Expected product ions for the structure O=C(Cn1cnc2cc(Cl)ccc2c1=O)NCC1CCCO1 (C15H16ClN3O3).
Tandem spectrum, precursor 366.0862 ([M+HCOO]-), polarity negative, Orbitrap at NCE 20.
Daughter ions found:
44.9977  0.553; 179.0017  0.021 [C8H4ClN2O-]; 193.0167  0.379 [C9H6ClN2O-]; 211.0273  0.193; 320.0801  1.000 [C15H15ClN3O3-]
